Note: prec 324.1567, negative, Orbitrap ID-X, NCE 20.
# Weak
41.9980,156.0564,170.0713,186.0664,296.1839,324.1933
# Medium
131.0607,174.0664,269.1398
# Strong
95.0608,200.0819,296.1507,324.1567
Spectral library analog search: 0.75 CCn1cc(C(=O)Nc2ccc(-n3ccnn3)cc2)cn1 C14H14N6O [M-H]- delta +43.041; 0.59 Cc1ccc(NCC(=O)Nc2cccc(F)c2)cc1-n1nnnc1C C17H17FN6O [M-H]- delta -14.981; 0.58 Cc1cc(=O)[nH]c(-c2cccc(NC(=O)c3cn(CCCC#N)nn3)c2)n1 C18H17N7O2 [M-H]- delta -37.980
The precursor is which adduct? [M-H]-
What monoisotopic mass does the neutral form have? 325.1651
Elemental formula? C16H19N7O
What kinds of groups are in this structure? amide; benzene ring; pyrazole
Name: EiM08-40251
Top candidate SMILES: Cc1cc(C)n(CCNC(=O)c2ccc(C)c(-n3cnnn3)c2)n1
